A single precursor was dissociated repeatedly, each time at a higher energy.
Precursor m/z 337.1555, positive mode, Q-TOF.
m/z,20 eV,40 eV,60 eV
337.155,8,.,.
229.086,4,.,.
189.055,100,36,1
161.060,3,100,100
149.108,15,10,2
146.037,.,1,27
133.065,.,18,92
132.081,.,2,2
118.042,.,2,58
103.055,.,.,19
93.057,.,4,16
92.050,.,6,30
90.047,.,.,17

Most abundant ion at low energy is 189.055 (C11H9O3+); at high energy it is 161.060 (C10H9O2+).
Adduct	[M+H]+
Fragments	189.055 C11H9O3+, 161.060 C10H9O2+, 149.108 C9H13N2+, 146.037 C9H6O2+, 133.065 C9H9O+, 118.042 C8H6O+, 103.055 C8H7+, 93.057 C6H7N+
Formula	C20H20N2O3
Smiles	O(C)c1ccc2c(CC(=O)N(Cc3cccnc3)C3CC3)coc2c1
